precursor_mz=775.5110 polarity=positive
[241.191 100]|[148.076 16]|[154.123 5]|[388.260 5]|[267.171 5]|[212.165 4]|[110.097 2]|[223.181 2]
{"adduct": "[2M+H]+", "formula": "C22H33N3O3", "fragments": "388.260 C22H34N3O3+, 267.171 C14H23N2O3+, 241.191 C13H25N2O2+, 154.123 C9H16NO+, 148.076 C9H10NO+", "smiles": "C1CN(C(=O)c2cc3c([nH]2)CCCC3)CCC12CC(NC(=O)C(C)C)CCO2", "instrument": "Bruker timsTOF Pro 2", "collision_energy": "60 eV", "ccs": "275.8"}
